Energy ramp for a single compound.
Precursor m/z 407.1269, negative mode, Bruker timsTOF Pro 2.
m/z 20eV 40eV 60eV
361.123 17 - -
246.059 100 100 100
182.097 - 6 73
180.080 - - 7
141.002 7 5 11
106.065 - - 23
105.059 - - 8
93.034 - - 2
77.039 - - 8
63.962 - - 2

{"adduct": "[M+HCOO]-", "fragments": "361.123 C18H21N2O4S-; 246.059 C13H12NO2S-; 141.002 C6H5O2S-; 106.065 C7H8N-", "formula": "C18H22N2O4S", "smiles": "c1cc(C)ccc1N(CCC(=O)NCCO)S(=O)(=O)c1ccccc1"}
